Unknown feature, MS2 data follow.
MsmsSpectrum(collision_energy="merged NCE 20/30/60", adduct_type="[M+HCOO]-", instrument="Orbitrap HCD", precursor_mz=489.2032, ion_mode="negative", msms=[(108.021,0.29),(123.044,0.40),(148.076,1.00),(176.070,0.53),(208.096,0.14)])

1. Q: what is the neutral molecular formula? C27H28N2O4
2. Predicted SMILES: c1(C(c2ccc(OC)cc2)N(CC)C(=O)COc2ccccc2OC)c[nH]c2ccccc12
